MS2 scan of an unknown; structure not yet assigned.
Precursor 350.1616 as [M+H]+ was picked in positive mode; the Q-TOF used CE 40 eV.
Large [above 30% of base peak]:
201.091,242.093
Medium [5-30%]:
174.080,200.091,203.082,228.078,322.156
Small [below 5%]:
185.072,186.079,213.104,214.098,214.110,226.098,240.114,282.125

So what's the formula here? C19H19N5O2
Annotated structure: C#CCCC1(CCC(=O)Nc2ccc3nc4n(c(=O)c3c2)CCC4)N=N1
